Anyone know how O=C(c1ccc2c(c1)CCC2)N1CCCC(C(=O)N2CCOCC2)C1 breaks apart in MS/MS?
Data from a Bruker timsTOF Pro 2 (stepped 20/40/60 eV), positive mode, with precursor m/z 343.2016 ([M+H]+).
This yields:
strong (>30%): 145.0652 343.2021
medium (5-30%): 91.0546 115.0546 117.0701 256.1336
